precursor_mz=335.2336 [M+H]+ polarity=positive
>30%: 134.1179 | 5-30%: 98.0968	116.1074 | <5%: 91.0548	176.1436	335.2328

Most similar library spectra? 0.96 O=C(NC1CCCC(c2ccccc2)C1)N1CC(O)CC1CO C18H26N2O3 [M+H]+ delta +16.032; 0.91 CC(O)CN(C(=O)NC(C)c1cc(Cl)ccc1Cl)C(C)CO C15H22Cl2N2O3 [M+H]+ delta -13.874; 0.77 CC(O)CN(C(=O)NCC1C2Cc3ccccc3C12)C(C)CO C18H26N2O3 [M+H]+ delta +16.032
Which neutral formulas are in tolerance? C12H30N8OS (0.0 ppm), C19H30N2O3 (+2.0 ppm), C17H35O4P (-2.9 ppm), C14H28F2N6O (-8.8 ppm), C24H30O (-10.0 ppm); 16 CHNOPSFCl formulas within 10 ppm
Determine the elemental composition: C19H30N2O3
Label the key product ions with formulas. 134.1179 C6H16NO2+, 116.1074 C6H14NO+, 98.0968 C6H12N+
Unsaturation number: 6
Write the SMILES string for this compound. CC(O)CN(C(=O)NC1CCC(c2ccccc2)CC1)C(C)CO
Which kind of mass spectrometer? Bruker timsTOF Pro 2
Which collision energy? 20/40/60 eV combined
Collision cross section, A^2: 187.6
